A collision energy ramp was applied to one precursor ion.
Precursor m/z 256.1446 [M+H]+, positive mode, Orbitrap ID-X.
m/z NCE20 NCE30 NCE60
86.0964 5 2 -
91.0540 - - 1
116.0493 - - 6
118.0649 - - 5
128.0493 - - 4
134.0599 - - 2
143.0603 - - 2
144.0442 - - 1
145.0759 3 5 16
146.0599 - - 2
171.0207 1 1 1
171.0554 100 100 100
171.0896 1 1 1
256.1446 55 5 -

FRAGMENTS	171.0554 C10H7N2O+, 145.0759 C9H9N2+
FORMULA	C15H17N3O
SMILES	O=C(Nc1cnc2ccccc2c1)NC1CCCC1
